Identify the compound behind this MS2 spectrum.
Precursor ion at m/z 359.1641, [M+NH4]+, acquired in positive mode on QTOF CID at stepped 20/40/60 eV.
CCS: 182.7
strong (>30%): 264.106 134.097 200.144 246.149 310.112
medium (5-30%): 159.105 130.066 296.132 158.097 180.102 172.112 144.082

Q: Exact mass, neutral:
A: 341.1297
Q: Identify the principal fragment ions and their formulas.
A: 310.112 C15H20NO4S+, 296.132 C15H22NO3S+, 264.106 C14H18NO2S+, 180.102 C10H14NO2+, 144.082 C10H10N+, 134.097 C9H12N+, 130.066 C9H8N+
Q: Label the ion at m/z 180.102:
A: C10H14NO2+
Q: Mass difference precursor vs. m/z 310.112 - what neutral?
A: CH7NO
Q: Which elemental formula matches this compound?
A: C16H23NO5S
Q: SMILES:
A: COC1(CS(=O)(=O)Nc2ccc(C(C)(C)C(=O)O)cc2)CCC1
